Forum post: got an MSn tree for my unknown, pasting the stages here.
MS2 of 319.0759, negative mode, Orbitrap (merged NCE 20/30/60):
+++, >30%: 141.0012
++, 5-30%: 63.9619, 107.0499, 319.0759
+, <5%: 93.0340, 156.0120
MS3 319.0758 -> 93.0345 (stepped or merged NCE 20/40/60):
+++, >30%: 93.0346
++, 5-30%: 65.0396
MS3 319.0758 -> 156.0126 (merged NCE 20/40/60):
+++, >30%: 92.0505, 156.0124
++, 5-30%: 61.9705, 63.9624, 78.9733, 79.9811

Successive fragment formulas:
C15H15N2O4S- -(C9H10N2O3S)-> C6H5O-
C15H15N2O4S- -(C9H9NO2)-> C6H6NO2S-
adduct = [M-H]-
formula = C15H16N2O4S
smiles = Cc1ccccc1OCC(=O)NNS(=O)(=O)c1ccccc1
